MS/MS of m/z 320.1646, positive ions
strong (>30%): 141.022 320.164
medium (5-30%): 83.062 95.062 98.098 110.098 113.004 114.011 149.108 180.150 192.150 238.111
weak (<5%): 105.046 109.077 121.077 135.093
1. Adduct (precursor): [M+H]+
2. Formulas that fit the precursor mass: C12H23FN5O2P (-0.1 ppm), C16H24F3NS (-2.6 ppm), C15H27Cl2N3 (-2.8 ppm), C16H22ClN5 (+3.0 ppm), C9H18F5N7 (+9.2 ppm); 31 CHNOPSFCl formulas within 10 ppm
3. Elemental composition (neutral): C16H22ClN5
4. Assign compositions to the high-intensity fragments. 180.150 C10H18N3+; 141.022 C6H6ClN2+; 110.098 C7H12N+; 98.098 C6H12N+; 83.062 C4H7N2+
5. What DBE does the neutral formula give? 8
6. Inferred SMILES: CN1CCCC(CNc2ccncc2Cl)C1c1cncn1C
7. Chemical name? 3-chloro-N-{[(2R,3S)-1-methyl-2-(1-methyl-1H-imidazol-5-yl)piperidin-3-yl]methyl}pyridin-4-amine
8. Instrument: Bruker timsTOF Pro 2
9. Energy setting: stepped 20/40/60 eV
10. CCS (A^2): 172.2
